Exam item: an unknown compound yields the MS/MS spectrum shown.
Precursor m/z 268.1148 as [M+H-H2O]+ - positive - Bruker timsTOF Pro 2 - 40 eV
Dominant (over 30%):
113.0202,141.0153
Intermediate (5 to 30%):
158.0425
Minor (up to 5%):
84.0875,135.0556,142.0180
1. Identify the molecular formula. C14H17F2NO3
2. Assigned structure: CCC(CC)(CNC(=O)c1cc(F)cc(F)c1)C(=O)O
